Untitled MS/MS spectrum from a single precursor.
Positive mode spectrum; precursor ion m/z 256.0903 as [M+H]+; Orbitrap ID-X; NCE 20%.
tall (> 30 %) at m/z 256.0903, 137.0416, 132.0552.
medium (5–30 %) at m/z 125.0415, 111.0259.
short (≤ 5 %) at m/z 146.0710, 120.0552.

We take [M+H]+, so the intact neutral weighs 256.0903 - 1.0073 = 255.0830 Da.
9 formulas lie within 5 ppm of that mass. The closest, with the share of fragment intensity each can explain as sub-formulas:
C14H13N3S 0.0 ppm, 100%
C8H12F3N3O3 -0.2 ppm, 0%
C6H17N5O2S2 +2.6 ppm, 0%
C11H11F2N3O2 +4.3 ppm, 29%
C11H14FN3OS -4.5 ppm, 100%
Rather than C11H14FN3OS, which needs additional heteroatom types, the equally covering C14H13N3S is selected (0.0 ppm, RDBE 10).
Can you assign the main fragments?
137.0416 C8H9S+, loss of C6H5N3
132.0552 C7H6N3+, loss of C7H8S
125.0415 C7H9S+, loss of C7H5N3
120.0552 C6H6N3+, loss of C8H8S
111.0259 C6H7S+, loss of C8H7N3
Record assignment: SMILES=CC1c2ccsc2CCN1c1ccc(C#N)cn1; formula=C14H13N3S
A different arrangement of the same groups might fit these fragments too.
